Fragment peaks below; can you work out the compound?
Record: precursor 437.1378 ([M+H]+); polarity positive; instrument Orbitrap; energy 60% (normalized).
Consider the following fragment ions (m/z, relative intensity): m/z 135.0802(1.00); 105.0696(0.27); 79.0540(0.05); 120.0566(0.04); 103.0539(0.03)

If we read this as [M+H]+, the neutral should be 437.1378 - 1.0073 = 436.1305 Da.
Mass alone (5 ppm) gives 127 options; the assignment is C23H21ClN4O3, error +0.7 ppm, RDBE 15.
Annotated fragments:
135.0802 C9H11O+, loss of C14H11ClN4O2
105.0696 C8H9+, loss of C15H13ClN4O3
103.0539 C8H7+, loss of C15H15ClN4O3
79.0540 C6H7+, loss of C17H15ClN4O3
Which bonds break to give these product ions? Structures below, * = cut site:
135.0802 *C(C)c1ccc(OC)cc1
105.0696 *c1ccc(C(*)C)cc1
103.0539 *c1ccc(C(*)C)cc1
Everything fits COc1ccc(C(C)NC(=O)Cn2cccc2-c2nc(-c3cccc(Cl)c3)no2)cc1, a C23H21ClN4O3 molecule.
